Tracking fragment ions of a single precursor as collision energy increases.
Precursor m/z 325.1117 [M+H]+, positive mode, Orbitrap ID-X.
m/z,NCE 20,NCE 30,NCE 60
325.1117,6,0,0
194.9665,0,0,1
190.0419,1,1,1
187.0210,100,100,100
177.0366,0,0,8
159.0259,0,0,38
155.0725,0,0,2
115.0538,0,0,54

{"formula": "C17H16N4OS", "smiles": "O=C(c1ccc(-c2ccsc2)cc1)N1CCC(n2ccnn2)C1"}
